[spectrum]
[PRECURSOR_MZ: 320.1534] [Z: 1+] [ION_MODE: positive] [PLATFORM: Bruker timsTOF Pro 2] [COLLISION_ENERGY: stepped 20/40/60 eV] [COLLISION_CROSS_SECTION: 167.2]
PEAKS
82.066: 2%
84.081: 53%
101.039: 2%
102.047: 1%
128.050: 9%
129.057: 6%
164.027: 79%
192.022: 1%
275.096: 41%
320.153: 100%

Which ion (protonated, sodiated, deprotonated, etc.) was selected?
[M+H]+
Provide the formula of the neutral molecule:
C17H22ClN3O
Output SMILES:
CN(C)C1(C)CCN(C(=O)Cc2c[nH]c3cc(Cl)ccc23)C1
What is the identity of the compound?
2-(6-chloro-1H-indol-3-yl)-1-[3-(dimethylamino)-3-methylpyrrolidin-1-yl]ethan-1-one
